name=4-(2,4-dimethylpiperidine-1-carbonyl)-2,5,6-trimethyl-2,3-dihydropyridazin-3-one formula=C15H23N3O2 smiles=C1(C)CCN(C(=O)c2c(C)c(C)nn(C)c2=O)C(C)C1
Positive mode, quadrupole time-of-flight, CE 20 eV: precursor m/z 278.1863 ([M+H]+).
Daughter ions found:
278.187 (88, C15H24N3O2+), 260.177 (5, C15H22N3O+), 194.093 (13, C9H12N3O2+), 182.093 (8, C8H12N3O2+), 165.066 (100, C8H9N2O2+), 164.083 (8, C8H10N3O+)
CCS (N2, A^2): 161.6
